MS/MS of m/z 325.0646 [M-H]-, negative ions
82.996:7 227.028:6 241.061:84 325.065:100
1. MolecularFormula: C17H14N2O3S
2. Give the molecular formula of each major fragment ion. 241.061 C13H9N2O3-; 227.028 C12H7N2OS-; 82.996 C4H3S-
3. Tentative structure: c1ccc(CNC(=O)c2ccccc2NC(=O)c2cccs2)o1
4. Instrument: Orbitrap ID-X
5. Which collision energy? 20% (normalized)
